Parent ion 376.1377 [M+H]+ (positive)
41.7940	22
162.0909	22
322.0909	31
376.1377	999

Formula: C18H16F3N5O
Name: N-(cyclopropylmethyl)-1-methyl-N-(pyridin-3-yl)-2-(trifluoromethyl)-1H-imidazo[4,5-c]pyridine-7-carboxamide
Smiles: Cn1c(C(F)(F)F)nc2cncc(C(=O)N(CC3CC3)c3cccnc3)c21
Instrument: Orbitrap ID-X
Collision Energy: NCE 20%
